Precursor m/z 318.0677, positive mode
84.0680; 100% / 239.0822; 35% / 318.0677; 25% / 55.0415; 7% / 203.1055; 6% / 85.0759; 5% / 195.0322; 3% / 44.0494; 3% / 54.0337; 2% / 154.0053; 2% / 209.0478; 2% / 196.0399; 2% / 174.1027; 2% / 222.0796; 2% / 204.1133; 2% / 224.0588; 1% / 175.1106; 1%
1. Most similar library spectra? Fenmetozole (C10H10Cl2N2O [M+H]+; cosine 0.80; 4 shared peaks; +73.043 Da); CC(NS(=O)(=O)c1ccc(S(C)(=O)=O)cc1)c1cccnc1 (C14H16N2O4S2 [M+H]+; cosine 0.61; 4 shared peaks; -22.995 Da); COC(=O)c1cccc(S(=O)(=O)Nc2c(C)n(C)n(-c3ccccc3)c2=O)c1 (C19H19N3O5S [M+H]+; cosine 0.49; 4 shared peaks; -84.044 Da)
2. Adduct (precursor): [M+H]+
3. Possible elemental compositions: C12H13ClF5NO (-0.5 ppm), C12H16ClN3O3S (+1.1 ppm), C10H18ClF2N3S2 (+1.7 ppm), C15H9F2N3O3 (-2.4 ppm), C9H17ClFN3O4S (-2.6 ppm); 36 CHNOPSFCl formulas within 5 ppm
4. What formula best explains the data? C12H16ClN3O3S
5. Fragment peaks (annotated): 239.0822 C11H14ClN3O+; 84.0680 C4H8N2+; 55.0415 C3H5N+
6. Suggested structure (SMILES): O=S(C)(=O)Nc1c(Cl)ccc(OCC2=NCCN2)c1C
7. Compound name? Dabuzalgron
8. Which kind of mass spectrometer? Orbitrap ID-X
9. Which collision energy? merged NCE 20/30/60
